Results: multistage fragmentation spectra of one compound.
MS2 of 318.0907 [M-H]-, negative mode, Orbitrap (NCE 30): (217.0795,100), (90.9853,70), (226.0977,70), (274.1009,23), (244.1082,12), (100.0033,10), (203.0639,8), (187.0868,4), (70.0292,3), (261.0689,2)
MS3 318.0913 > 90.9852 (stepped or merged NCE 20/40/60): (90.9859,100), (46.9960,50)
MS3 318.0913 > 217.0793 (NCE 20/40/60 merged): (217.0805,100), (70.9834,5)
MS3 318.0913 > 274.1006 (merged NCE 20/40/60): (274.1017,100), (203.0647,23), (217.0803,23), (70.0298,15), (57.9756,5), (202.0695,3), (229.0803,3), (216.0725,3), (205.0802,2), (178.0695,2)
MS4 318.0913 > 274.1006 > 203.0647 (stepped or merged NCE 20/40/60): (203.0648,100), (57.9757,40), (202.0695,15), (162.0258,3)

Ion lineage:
C15H16N3O3S- -(C3H3NO3)-> C12H13N2S-
C15H16N3O3S- -(CO2)-> C14H16N3OS- -(C3H5NO)-> C11H11N2S-
- What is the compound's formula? C15H17N3O3S
- Inferred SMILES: N(CC(=O)O)C(=O)CSc1nc2c(cc1C#N)CCCCC2
